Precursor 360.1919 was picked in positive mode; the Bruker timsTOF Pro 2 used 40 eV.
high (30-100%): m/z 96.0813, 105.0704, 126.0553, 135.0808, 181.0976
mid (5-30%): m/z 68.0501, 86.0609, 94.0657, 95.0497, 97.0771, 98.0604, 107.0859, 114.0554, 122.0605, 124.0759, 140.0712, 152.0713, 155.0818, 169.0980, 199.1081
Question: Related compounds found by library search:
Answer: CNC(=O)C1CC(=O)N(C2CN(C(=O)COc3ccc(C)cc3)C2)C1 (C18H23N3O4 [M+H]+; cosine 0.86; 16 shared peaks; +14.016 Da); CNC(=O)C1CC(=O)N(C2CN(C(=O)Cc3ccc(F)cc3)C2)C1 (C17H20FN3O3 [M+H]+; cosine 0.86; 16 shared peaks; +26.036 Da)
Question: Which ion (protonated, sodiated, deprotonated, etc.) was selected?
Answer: [M+H]+
Question: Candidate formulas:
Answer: C19H25N3O4 (+0.3 ppm), C19H28ClF2NO (+5.2 ppm), C15H31ClFNO5 (-7.9 ppm), C14H31F2N3OS2 (-8.5 ppm), C14H23F2N7O2 (-9.8 ppm); 49 CHNOPSFCl formulas within 10 ppm
Question: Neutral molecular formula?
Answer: C19H25N3O4
Question: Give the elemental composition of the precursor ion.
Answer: C19H26N3O4+
Question: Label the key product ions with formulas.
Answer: 181.0976 C9H13N2O2+, 140.0712 C7H10NO2+, 135.0808 C9H11O+, 126.0553 C6H8NO2+, 114.0554 C5H8NO2+, 105.0704 C8H9+, 97.0771 C5H9N2+, 96.0813 C6H10N+
Question: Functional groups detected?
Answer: amide, lactam, benzene ring
Question: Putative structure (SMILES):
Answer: CNC(=O)C1CC(=O)N(C2CN(C(=O)COc3cc(C)cc(C)c3)C2)C1
